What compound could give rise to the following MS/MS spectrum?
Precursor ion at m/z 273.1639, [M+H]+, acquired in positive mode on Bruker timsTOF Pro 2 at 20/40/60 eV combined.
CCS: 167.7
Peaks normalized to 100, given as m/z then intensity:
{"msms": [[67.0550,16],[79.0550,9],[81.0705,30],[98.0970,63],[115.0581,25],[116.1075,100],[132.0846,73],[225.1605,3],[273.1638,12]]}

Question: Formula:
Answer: C13H24N2O2S
Question: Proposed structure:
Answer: CSC1CCC(NC(=O)NC2CCCCC2O)C1
